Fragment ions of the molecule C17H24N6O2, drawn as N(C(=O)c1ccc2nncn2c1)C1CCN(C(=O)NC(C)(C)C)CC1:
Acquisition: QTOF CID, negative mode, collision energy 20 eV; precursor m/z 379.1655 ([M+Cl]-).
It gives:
m/z	244.1209	343.1873	379.1660
Relative	1.00	0.29	0.32
label	C12H14N5O-	C17H23N6O2-	-
